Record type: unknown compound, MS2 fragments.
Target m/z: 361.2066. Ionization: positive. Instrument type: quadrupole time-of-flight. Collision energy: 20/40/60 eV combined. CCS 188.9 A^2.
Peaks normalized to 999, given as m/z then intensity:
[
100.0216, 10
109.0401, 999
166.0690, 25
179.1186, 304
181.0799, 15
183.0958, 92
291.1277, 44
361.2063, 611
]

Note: [M+H]+ assumed; M = 361.2066 - 1.0073 = 360.1993 Da.
Elemental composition C19H28N4OS (+2.6 ppm, RDBE 8), picked from 42 formulas within 10 ppm.
Assigned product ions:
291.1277 C14H19N4OS+, loss of C5H10
183.0958 C9H15N2S+, loss of C10H14N2O
179.1186 C10H15N2O+, loss of C9H14N2S
109.0401 C5H5N2O+, loss of C14H24N2S
Product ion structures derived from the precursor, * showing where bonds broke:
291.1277 *n1nc(C(=O)N2CCC(c3ncc(C)s3)CC2)cc1C
183.0958 *N1CCC(c2ncc(C)s2)CC1
179.1186 *C(=O)c1cc(C)n(C(CC)CC)n1
109.0401 *C(=O)c1cc(C)n(*)n1
What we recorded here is 4-(5-methyl-1,3-thiazol-2-yl)-1-[5-methyl-1-(pentan-3-yl)-1H-pyrazole-3-carbonyl]piperidine, with formula C19H28N4OS and SMILES CCC(CC)n1nc(C(=O)N2CCC(c3ncc(C)s3)CC2)cc1C.
